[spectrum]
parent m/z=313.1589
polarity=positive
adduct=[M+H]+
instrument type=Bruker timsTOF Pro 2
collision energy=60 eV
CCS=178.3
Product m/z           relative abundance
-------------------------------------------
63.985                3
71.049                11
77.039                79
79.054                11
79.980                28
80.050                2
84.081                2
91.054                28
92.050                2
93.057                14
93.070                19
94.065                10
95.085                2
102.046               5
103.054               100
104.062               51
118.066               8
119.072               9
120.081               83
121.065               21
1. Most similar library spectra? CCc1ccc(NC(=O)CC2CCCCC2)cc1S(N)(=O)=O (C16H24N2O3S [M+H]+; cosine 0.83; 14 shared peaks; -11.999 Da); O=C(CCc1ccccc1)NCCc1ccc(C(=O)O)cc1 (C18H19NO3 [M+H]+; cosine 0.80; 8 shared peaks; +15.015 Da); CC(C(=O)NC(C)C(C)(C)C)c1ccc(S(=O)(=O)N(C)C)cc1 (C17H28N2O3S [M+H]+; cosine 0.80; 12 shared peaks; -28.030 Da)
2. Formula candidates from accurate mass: C15H21F5O (+1.2 ppm), C15H24N2O3S (+2.8 ppm), C14H27Cl2FN2 (-6.1 ppm); 34 CHNOPSFCl formulas within 10 ppm
3. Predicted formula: C15H24N2O3S
4. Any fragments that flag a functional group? 91.054 = benzyl/tropylium, 77.039 = phenyl
5. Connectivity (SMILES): CCC(NC(C)c1ccc(S(N)(=O)=O)cc1)C1CCCO1
